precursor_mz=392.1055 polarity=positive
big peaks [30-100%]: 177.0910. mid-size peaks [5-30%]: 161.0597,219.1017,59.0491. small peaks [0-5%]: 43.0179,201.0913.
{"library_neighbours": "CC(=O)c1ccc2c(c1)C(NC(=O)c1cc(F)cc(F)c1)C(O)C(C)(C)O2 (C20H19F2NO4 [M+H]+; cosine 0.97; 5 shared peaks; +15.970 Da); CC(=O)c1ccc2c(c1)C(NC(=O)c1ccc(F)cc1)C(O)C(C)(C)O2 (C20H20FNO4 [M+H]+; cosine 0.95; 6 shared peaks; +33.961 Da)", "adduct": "[M+H]+", "candidate_formulas": "C12H20ClF6NO4 (-0.7 ppm), C15H20Cl2FN5O2 (+1.1 ppm), C20H19ClFNO4 (-1.1 ppm); 80 CHNOPSFCl formulas within 5 ppm", "formula": "C20H19ClFNO4", "precursor_ion": "C20H20ClFNO4+", "fragments": "219.1017 C13H15O3+; 177.0910 C11H13O2+; 161.0597 C10H9O2+; 59.0491 C3H7O+", "class": "Organoheterocyclic compounds > Benzopyrans > 1-benzopyrans", "name": "Tonabersat", "smiles": "CC(=O)c1ccc2c(c1)C(NC(=O)c1ccc(F)c(Cl)c1)C(O)C(C)(C)O2", "instrument": "Orbitrap ID-X", "collision_energy": "NCE 20%"}
